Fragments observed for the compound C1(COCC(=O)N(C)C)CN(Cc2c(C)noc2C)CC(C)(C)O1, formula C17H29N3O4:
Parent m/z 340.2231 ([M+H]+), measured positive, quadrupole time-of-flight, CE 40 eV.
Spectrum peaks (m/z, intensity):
110.061 100 C6H8NO+
231.171 33 C11H23N2O3+
126.092 20 C7H12NO+
68.051 16 C4H6N+
86.061 14 C4H8NO+
128.108 14 C7H14NO+
110.097 14 C7H12N+
104.072 14 C4H10NO2+
84.082 7 C5H10N+
186.114 4 C9H16NO3+
146.082 4 C6H12NO3+
